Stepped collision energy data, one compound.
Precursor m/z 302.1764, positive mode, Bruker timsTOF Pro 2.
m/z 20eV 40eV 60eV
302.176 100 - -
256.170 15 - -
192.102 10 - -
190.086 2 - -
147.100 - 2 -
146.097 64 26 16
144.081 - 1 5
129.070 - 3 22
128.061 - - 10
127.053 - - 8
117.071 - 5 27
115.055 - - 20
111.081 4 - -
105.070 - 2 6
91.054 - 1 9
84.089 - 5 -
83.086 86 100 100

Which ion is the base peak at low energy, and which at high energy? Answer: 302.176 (C18H24NO3+) and 83.086 (C6H11+), respectively.
What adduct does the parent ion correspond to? [M+H]+. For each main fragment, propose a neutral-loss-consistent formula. 256.170 C17H22NO+, 192.102 C11H14NO2+, 146.097 C10H12N+, 129.070 C10H9+, 117.071 C9H9+, 115.055 C9H7+, 83.086 C6H11+. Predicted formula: C18H23NO3. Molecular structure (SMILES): CC1(C(=O)N2CCC(C(=O)O)(c3ccccc3)C2)CCCC1.
